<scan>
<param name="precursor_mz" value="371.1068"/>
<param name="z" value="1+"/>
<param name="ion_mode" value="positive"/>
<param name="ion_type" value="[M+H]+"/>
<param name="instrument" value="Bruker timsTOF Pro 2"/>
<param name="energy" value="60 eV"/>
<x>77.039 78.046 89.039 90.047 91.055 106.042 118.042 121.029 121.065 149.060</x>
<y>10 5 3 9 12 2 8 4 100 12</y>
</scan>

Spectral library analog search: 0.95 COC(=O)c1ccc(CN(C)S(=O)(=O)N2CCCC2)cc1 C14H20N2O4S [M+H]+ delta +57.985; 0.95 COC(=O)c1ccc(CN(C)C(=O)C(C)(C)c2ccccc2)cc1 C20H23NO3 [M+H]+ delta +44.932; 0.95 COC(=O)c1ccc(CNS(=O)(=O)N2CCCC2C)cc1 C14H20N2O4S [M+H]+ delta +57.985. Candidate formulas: C18H16FN4O2P (+0.1 ppm), C19H18N2O4S (+2.1 ppm), C12H13ClF2N10 (+3.8 ppm), C17H21ClFN2O2P (-4.9 ppm); 139 CHNOPSFCl formulas within 10 ppm. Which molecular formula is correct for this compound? C19H18N2O4S. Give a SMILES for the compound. CCOc1ccccc1-c1nnc(SCc2ccc(C(=O)OC)cc2)o1.
